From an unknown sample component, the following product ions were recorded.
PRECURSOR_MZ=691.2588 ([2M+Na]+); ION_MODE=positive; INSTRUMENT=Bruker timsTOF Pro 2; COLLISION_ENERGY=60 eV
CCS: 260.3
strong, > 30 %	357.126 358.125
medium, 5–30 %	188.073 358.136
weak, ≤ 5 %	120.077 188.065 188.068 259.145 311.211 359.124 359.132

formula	C17H22N2O3S
rdbe	8
smiles	CC1CN(C(=O)c2ccc3c(c2)CCC(=O)N3C)CCS(=O)C1
